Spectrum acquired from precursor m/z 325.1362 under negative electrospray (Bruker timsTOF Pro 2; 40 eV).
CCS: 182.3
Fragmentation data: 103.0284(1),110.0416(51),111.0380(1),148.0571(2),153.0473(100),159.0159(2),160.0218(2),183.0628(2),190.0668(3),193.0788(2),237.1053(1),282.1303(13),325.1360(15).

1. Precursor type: [M-H]-
2. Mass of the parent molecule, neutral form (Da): 326.1431
3. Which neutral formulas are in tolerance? C19H19FN2O2 (+1.3 ppm), C18H24ClFO2 (-4.3 ppm), C13H24ClFN2O4 (+8.0 ppm), C12H24FN2O5P (+8.6 ppm), C15H15FN8 (+9.5 ppm); 41 CHNOPSFCl formulas within 10 ppm
4. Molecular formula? C19H19FN2O2
5. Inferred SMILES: c1cccc(CC(C(=O)Nc2ccc(F)c(C(N)=O)c2)C2CC2)c1
